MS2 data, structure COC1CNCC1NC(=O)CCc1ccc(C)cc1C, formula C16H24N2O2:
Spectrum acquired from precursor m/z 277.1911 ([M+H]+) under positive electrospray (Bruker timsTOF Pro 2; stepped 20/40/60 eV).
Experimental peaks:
277.1920:896[C16H25N2O2+] 245.1659:211[C15H21N2O+] 161.0968:34[C11H13O+] 133.1014:96[C10H13+] 119.0859:999[C9H11+] 117.1028:462[C5H13N2O+] 117.0701:60[C9H9+] 115.0546:26[C9H7+] 105.0697:36[C8H9+] 104.0621:42[C8H8+] 103.0543:37[C8H7+] 100.0761:139[C5H10NO+] 91.0545:185[C7H7+] 85.0763:54[C4H9N2+] 77.0390:38[C6H5+] 68.0498:447[C4H6N+]
Collision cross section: 164.8
